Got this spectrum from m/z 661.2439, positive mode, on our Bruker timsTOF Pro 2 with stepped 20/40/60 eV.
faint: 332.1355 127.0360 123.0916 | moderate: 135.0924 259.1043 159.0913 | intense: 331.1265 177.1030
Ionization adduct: [2M+H]+. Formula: C18H16F2N2O2. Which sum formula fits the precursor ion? C36H33F4N4O4+. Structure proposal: O=C1CCN(C(=O)Cc2cccc(F)c2F)c2ccccc2N1C.
